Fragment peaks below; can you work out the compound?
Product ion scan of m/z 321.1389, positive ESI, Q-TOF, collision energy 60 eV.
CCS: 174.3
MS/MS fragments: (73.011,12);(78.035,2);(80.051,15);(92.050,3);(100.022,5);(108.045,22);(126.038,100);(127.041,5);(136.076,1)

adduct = [M+H]+
formula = C15H20N4O2S
smiles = c1(C)csc(C(C)NC(=O)NCc2cccnc2OCC)n1
